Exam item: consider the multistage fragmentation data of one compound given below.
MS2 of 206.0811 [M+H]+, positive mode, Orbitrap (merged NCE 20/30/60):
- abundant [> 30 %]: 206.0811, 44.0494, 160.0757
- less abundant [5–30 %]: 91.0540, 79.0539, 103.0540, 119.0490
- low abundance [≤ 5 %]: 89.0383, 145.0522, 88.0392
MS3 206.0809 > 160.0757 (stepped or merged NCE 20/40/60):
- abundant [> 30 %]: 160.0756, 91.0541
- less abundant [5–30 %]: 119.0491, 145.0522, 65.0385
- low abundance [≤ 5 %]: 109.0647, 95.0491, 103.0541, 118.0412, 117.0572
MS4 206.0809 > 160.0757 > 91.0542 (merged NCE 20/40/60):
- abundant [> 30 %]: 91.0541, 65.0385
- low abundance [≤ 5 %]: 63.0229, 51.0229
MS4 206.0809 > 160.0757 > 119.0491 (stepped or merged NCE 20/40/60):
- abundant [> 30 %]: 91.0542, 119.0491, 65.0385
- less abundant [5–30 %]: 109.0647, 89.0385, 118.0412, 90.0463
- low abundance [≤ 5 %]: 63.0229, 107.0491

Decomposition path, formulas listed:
C11H12NO3+ -(CH2O2)-> C10H10NO+ -(C3H3NO)-> C7H7+
C11H12NO3+ -(CH2O2)-> C10H10NO+ -(C2H3N)-> C8H7O+
formula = C11H11NO3
smiles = O=C(O)C1CN(C)C(=O)c2ccccc21
